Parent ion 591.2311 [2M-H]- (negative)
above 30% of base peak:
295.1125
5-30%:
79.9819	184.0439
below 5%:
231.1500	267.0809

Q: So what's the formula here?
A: C14H20N2O3S
Q: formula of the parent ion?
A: C28H39N4O6S2-
Q: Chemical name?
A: N-(cyclobutylmethyl)-2,4-dimethyl-5-sulfamoylbenzamide
Q: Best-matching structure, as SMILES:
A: Cc1cc(C)c(S(N)(=O)=O)cc1C(=O)NCC1CCC1
Q: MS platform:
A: Bruker timsTOF Pro 2
Q: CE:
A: 60 eV
Q: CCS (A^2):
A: 235.1
